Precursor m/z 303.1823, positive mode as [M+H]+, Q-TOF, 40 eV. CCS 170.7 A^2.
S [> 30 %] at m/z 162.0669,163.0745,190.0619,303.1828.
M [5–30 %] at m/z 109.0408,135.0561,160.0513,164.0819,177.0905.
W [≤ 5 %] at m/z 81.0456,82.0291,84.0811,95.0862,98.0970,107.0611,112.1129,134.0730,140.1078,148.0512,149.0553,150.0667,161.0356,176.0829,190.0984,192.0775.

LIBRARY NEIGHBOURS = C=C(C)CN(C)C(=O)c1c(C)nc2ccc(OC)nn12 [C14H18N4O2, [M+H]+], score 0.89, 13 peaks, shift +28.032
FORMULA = C16H22N4O2
SMILES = COc1ccc2nc(C)c(C(=O)N3CCCC3C(C)C)n2n1
